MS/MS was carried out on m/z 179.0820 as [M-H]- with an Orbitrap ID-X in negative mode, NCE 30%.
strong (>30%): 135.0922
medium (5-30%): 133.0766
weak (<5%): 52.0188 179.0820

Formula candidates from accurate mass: C4H13ClN6 (+1.4 ppm), C9H12N2O2 (-3.3 ppm). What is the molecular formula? C9H12N2O2. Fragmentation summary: 135.0922 C8H11N2-, 133.0766 C8H9N2-. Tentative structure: CC1CCc2[nH]nc(C(=O)O)c2C1.
